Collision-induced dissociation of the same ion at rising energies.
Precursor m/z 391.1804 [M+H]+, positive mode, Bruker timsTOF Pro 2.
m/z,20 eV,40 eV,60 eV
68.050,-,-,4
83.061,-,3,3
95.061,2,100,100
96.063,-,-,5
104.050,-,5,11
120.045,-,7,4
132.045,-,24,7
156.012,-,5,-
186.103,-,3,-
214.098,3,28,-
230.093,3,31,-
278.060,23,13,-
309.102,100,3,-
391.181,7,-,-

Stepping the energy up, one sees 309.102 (C13H17N4O3S+) lose its lead to 95.061 (C5H7N2+).
Which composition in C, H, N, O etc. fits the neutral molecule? C19H26N4O3S. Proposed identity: N-{4-[cyclohexyl(methyl)sulfamoyl]phenyl}-2-(4-methyl-1H-pyrazol-1-yl)acetamide. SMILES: Cc1cnn(CC(=O)Nc2ccc(S(=O)(=O)N(C)C3CCCCC3)cc2)c1.
